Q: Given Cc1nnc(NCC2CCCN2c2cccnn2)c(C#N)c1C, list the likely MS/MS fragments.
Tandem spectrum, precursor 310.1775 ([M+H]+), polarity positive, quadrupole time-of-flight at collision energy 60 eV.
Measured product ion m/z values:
79.029 11 C4H3N2+
80.050 8 C5H6N+
81.045 34 C4H5N2+
93.045 11 C5H5N2+
96.056 14 C4H6N3+
107.061 14 C6H7N2+
108.056 87 C5H6N3+
120.056 100 C6H6N3+
133.065 17 C7H7N3+
134.072 61 C7H8N3+
149.084 9 C7H9N4+
162.103 81 C9H12N3+
CCS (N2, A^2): 174.2
